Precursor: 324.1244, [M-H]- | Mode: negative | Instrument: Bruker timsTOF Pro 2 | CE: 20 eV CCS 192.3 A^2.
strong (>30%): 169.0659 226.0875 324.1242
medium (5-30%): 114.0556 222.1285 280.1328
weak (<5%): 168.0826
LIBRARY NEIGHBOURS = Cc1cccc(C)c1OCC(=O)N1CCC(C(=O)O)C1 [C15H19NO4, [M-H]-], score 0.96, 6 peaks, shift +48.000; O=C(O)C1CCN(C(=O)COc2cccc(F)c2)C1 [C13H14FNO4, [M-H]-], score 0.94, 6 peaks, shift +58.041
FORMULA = C19H19NO4
SMILES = O=C(O)C1CCN(C(=O)COc2ccccc2-c2ccccc2)C1
